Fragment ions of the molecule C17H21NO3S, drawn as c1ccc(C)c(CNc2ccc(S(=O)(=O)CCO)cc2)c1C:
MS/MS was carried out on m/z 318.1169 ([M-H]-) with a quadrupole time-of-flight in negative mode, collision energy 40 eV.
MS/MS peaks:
m/z 76.971 (I 4) CHO2S-
m/z 91.043 (I 12) C6H5N-
m/z 107.038 (I 41)
m/z 155.005 (I 100) C6H5NO2S-
m/z 170.026 (I 8)
m/z 200.038 (I 54) C8H10NO3S-
CCS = 180.8
